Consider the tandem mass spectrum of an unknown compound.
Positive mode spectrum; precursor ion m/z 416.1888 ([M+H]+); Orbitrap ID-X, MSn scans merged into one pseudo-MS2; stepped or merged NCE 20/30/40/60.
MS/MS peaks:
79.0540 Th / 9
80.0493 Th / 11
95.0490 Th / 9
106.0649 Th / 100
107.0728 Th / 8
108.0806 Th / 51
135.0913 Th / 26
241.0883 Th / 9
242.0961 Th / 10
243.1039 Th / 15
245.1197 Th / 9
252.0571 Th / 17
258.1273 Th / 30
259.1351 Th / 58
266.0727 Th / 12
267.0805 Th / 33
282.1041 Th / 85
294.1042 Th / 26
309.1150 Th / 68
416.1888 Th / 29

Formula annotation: C26H26ClN3. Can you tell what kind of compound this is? Organoheterocyclic compounds > Benzocycloheptapyridines. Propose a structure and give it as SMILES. Cc1cncc(CN2CCC(=C3c4ccc(Cl)cc4CCc4cccnc43)CC2)c1. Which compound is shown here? Rupatadine.
